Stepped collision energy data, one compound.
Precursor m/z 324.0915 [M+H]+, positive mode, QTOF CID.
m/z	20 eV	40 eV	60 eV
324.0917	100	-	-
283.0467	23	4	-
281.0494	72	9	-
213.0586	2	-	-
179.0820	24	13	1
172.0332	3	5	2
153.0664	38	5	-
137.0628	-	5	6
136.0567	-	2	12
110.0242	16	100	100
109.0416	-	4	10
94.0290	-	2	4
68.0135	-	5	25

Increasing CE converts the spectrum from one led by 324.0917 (C15H16ClFN3O2+) to one led by 110.0242 (C5H4NO2+).
Formula:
C15H15ClFN3O2
Compound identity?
1-(2-chloro-4-fluorophenyl)-4-(5-methyl-1,3-oxazole-4-carbonyl)piperazine
Give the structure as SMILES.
Cc1ocnc1C(=O)N1CCN(c2ccc(F)cc2Cl)CC1
